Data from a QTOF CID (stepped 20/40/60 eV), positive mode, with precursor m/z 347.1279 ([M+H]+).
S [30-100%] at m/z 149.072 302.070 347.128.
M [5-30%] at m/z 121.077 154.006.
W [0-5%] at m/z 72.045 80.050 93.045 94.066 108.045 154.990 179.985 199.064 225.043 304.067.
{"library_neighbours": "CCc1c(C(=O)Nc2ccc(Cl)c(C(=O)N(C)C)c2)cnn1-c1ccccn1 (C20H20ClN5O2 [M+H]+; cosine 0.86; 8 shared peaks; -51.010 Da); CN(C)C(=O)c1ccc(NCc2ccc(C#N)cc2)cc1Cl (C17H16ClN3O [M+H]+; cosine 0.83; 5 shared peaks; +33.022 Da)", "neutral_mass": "346.1197", "formula": "C17H19ClN4O2", "rdbe": "10", "groups": "amide; benzene ring; pyrimidine; aryl chloride", "smiles": "C(C)c1nc(C)ncc1C(=O)Nc1ccc(C(=O)N(C)C)c(Cl)c1"}
